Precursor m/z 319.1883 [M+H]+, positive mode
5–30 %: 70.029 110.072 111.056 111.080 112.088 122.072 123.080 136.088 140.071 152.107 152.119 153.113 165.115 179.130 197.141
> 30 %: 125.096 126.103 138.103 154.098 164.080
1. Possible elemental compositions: C12H23FN6O3 (-1.7 ppm), C15H22N6O2 (+1.9 ppm), C20H27FS (-2.3 ppm), C10H23ClN10 (+4.6 ppm), C20H24F2O (+4.7 ppm); 24 CHNOPSFCl formulas within 10 ppm
2. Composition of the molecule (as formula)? C15H22N6O2
3. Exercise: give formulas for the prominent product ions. 164.080 C8H10N3O+, 154.098 C7H12N3O+, 138.103 C7H12N3+, 126.103 C6H12N3+, 112.088 C5H10N3+
4. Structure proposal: CC(C)c1n[nH]c(C2CN(C(=O)CCn3ccnc3)CCO2)n1
5. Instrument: Bruker timsTOF Pro 2
6. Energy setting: 60 eV
7. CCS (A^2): 170.6
